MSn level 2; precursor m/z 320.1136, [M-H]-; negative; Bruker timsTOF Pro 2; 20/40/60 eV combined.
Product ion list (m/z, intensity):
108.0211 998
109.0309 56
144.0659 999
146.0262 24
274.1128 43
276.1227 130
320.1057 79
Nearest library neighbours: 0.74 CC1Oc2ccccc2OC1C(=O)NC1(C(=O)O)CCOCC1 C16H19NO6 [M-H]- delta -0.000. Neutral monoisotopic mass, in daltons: 321.1212. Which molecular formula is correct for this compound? C16H19NO6. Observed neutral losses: CH2O2 (formic acid (or H2O + CO)) to 274.1128. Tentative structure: CC1Oc2ccccc2OC1C(=O)N1CCOCC1CC(=O)O.
